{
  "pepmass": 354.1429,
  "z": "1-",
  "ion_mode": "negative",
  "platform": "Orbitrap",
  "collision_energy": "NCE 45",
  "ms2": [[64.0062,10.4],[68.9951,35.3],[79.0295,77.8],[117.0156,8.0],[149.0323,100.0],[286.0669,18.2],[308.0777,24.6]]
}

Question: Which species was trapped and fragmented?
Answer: [M-H]-
Question: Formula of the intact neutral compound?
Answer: C17H20F3N3O2
Question: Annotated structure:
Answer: COc1ccc(C(C)(C)C)cc1NC(=O)c1cc(C(F)(F)F)nn1C
